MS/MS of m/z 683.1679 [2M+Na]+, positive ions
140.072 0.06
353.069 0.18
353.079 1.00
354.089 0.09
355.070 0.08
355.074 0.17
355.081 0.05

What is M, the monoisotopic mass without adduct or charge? 330.0884. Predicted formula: C16H15ClN4O2. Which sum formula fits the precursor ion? C32H30Cl2N8NaO4+. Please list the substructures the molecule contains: amide; pyridine; furan; pyrazole; aryl chloride. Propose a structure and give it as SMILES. Cc1ccc(CNC(=O)c2ccoc2C)c(-n2cc(Cl)cn2)n1. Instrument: Bruker timsTOF Pro 2. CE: 40 eV. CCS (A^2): 247.2.
